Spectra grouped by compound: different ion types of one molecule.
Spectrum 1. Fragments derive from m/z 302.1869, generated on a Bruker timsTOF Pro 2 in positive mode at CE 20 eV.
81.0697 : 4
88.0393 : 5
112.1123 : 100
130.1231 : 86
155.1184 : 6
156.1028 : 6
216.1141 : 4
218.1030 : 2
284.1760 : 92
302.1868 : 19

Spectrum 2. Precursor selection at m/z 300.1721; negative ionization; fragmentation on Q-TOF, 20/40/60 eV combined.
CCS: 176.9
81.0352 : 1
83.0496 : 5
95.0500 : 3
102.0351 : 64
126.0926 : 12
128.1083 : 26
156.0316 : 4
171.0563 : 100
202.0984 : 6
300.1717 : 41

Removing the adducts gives 301.1796 from 302.1869 as [M+H]+, 301.1794 from 300.1721 as [M-H]-.
Anyone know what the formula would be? C17H23N3O2
What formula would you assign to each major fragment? from the [M+H]+ precursor, 284.1760 C17H22N3O+, 156.1028 C8H14NO2+, 155.1184 C8H15N2O+, 130.1231 C7H16NO+, 112.1123 C7H14N+
Resolved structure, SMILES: CC(NC(=O)N(C)CC1CCCC1O)c1cccc(C#N)c1
